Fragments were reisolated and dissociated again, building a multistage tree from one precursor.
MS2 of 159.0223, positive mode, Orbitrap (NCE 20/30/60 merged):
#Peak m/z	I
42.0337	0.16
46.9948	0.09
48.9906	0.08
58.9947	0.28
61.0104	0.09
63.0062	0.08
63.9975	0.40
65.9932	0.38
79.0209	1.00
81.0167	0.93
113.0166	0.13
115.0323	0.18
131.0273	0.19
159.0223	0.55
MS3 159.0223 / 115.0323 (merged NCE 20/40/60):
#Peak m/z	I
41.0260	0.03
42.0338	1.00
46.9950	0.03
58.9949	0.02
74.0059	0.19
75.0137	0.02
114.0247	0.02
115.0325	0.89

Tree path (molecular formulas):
C5H7N2O2S+, minus CO2 gives C4H7N2S+
PRECURSOR_TYPE: [M+H]+. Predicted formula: C5H6N2O2S. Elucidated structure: Cc1nnc(CC(=O)O)s1.
